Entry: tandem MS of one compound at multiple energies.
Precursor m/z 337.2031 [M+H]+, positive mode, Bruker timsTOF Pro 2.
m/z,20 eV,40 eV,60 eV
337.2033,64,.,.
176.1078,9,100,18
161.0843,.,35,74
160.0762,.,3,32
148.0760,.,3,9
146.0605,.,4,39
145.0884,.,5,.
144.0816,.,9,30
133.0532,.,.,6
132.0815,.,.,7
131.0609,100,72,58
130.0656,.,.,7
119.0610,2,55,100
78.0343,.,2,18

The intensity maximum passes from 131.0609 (C8H7N2+) at low energy to 119.0610 (C7H7N2+) at high energy.
Fragment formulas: 176.1078 C11H14NO+; 160.0762 C10H10NO+; 146.0605 C9H8NO+; 144.0816 C10H10N+; 131.0609 C8H7N2+; 119.0610 C7H7N2+; 78.0343 C5H4N+
Composition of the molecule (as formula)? C20H24N4O
Putative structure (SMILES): n1cc(CN2CCC(Nc3ccccc3OC)CC2)n2ccccc12
What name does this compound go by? 1-({imidazo[1,2-a]pyridin-3-yl}methyl)-N-(2-methoxyphenyl)piperidin-4-amine
